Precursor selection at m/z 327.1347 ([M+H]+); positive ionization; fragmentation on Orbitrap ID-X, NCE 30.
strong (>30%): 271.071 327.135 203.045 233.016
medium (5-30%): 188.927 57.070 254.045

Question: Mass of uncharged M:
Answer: 326.1267
Question: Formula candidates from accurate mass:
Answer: C10H20ClFN6O3 (+1.5 ppm), C18H18N2O4 (+2.4 ppm), C16H23O5P (-2.7 ppm), C15H22ClF3O2 (+4.2 ppm), C12H20F2N2O6 (-4.7 ppm); 25 CHNOPSFCl formulas within 5 ppm
Question: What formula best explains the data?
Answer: C18H18N2O4
Question: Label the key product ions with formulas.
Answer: 271.071 C14H11N2O4+, 203.045 C10H7N2O3+, 57.070 C4H9+
Question: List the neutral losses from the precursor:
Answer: C4H8 (butene) to 271.071
Question: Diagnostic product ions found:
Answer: 57.070 = butyl cation
Question: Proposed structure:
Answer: CC(C)CNC(=O)c1ccc2c(c1)C(=O)N(Cc1ccco1)C2=O
